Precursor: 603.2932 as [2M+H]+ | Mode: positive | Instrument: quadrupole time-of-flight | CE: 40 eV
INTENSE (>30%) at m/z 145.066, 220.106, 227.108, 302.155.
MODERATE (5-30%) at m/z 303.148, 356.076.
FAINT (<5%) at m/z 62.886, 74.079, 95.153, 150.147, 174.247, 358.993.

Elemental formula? C16H19N3O3. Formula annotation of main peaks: 220.106 C11H14N3O2+. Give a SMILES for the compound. Cc1noc(C23CCCC2CN(C(=O)c2cocc2C)C3)n1.
